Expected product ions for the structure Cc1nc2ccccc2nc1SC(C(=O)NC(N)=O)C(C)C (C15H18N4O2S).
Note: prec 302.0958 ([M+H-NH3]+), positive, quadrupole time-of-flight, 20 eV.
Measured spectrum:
177.048 32 C9H9N2S+
217.044 28 C11H9N2OS+
231.096 999 C13H15N2S+
233.094 64
259.091 254 C14H15N2OS+
302.096 29 C15H16N3O2S+
